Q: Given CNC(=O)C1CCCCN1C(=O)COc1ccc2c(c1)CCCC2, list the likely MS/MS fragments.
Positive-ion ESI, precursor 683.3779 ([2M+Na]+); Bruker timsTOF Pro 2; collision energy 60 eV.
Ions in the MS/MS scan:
high (> 30 %) | 353.184 [C19H26N2NaO3+]
mid (5–30 %) | 163.085 [C7H12N2NaO+],165.101 [C7H14N2NaO+]
Ion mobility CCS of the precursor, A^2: 259.4
